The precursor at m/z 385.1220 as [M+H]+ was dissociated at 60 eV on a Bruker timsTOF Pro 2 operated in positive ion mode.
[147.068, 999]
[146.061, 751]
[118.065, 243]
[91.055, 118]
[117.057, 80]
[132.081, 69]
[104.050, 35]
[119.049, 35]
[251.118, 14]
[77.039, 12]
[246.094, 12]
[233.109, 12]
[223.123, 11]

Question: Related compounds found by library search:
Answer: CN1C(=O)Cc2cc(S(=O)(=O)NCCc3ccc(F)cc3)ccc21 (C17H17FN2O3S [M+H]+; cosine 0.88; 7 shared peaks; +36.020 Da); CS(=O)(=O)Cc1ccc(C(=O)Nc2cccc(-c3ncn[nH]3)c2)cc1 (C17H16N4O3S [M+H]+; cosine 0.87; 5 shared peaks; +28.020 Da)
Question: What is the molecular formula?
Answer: C20H20N2O4S
Question: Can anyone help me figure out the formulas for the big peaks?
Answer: 147.068 C9H9NO+; 146.061 C9H8NO+; 118.065 C8H8N+; 117.057 C8H7N+; 91.055 C7H7+
Question: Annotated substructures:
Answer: amide, aniline nitrogen, sulfonamide, benzene ring, furan
Question: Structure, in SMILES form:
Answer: CC(=O)N1CCCc2ccc(S(=O)(=O)Nc3ccc4occ(C)c4c3)cc21
